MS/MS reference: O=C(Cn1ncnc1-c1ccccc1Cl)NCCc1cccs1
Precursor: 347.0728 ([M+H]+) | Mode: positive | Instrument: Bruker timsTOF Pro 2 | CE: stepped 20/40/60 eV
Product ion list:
{347.073, 100} [C16H16ClN4OS+] {111.027, 35} [C6H7S+] {180.033, 34} [C8H7ClN3+] {237.054, 15} [C10H10ClN4O+] {138.011, 12} {97.011, 8} [C5H5S+] {123.027, 4} {192.033, 4} [C9H7ClN3+] {165.022, 3} {126.038, 3} [C6H8NS+] {102.034, 3} {249.054, 3} [C11H10ClN4O+] {77.039, 2} [C6H5+]
CCS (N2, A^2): 182.6
